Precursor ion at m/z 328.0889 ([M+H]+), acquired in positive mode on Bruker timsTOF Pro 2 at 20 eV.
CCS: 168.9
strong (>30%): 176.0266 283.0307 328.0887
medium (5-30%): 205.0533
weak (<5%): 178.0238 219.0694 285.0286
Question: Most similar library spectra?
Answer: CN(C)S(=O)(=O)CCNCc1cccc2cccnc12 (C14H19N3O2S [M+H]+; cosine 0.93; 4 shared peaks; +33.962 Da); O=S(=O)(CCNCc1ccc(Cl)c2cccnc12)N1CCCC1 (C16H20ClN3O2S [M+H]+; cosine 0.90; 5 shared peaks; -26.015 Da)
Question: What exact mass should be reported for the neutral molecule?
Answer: 327.0808
Question: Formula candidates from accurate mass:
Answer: C14H18ClN3O2S (+2.4 ppm), C12H14F5N3S (-3.8 ppm), C10H16F2N3O5P (+6.3 ppm), C11H18FNO7S (+8.6 ppm); 73 CHNOPSFCl formulas within 10 ppm
Question: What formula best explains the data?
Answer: C14H18ClN3O2S
Question: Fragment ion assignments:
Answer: 283.0307 C12H12ClN2O2S+; 205.0533 C11H10ClN2+; 176.0266 C10H7ClN+
Question: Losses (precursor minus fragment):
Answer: C2H7N (dimethylamine or ethylamine) to 283.0307
Question: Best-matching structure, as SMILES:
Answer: c1cnc2c(CNCCS(=O)(=O)N(C)C)ccc(Cl)c2c1
Question: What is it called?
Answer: 2-{[(5-chloroquinolin-8-yl)methyl]amino}-N,N-dimethylethane-1-sulfonamide
